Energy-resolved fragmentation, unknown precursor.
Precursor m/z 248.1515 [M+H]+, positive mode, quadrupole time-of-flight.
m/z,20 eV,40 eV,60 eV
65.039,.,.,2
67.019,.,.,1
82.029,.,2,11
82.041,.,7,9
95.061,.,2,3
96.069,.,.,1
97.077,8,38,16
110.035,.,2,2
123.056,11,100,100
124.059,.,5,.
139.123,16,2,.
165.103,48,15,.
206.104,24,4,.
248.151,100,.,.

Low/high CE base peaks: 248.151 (C12H18N5O+) / 123.056 (C6H7N2O+).
Composition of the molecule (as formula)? C12H17N5O. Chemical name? 3,5-dimethyl-1-propyl-N-(1H-pyrazol-4-yl)-1H-pyrazole-4-carboxamide. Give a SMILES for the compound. CCCn1nc(C)c(C(=O)Nc2cn[nH]c2)c1C.
